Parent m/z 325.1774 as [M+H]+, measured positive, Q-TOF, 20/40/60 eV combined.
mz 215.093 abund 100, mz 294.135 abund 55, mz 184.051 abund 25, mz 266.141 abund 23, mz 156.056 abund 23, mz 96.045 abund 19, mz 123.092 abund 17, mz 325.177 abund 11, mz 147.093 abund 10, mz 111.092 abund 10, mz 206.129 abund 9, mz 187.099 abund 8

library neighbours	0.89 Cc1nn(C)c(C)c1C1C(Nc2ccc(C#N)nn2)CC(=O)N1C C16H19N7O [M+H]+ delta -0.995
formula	C17H20N6O
precursor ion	C17H21N6O+
fragments	294.135 C16H16N5O+; 266.141 C15H16N5+; 215.093 C11H11N4O+; 184.051 C10H6N3O+; 156.056 C9H6N3+
rdbe	11
smiles	Cc1nn(C)c(C)c1C1C(Nc2ccc(C#N)cn2)CC(=O)N1C
